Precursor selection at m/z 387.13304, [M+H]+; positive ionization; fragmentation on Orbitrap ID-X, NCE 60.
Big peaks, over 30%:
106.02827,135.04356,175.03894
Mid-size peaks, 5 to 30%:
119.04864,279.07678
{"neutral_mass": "386.1267", "precursor_ion": "C23H19N2O4+", "fragments": "279.07678 C16H11N2O3+; 135.04356 C8H7O2+; 106.02827 C6H4NO+", "diagnostic_ions": "135.04356 = methylenedioxybenzyl or methoxybenzoyl", "formula": "C23H18N2O4", "rdbe": "16", "class": "Organic oxygen compounds > Organooxygen compounds", "groups": "amide; ketone; methoxy; benzene ring; pyridine; furan", "smiles": "c12cc(NC(=O)c3ccncc3)ccc1c(C)c(C(=O)c1ccc(OC)cc1)o2"}
